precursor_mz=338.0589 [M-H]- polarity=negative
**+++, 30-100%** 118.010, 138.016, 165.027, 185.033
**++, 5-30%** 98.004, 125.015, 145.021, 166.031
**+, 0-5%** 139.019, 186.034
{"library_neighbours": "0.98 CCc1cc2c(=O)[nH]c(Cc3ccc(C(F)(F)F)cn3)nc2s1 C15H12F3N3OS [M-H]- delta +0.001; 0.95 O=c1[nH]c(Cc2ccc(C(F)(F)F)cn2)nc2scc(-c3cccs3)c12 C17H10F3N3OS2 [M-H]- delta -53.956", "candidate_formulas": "C15H12F3N3OS (+2.5 ppm), C17H13N3O3S (-4.7 ppm), C11H19FN3O2PS2 (+6.3 ppm), C14H11F6NO2 (-9.5 ppm); 98 CHNOPSFCl formulas within 10 ppm", "formula": "C15H12F3N3OS", "smiles": "Cc1sc2nc(Cc3ccc(C(F)(F)F)cn3)[nH]c(=O)c2c1C", "name": "5,6-dimethyl-2-{[5-(trifluoromethyl)pyridin-2-yl]methyl}-3H,4H-thieno[2,3-d]pyrimidin-4-one", "instrument": "Bruker timsTOF Pro 2", "collision_energy": "60 eV", "ccs": "173.5"}
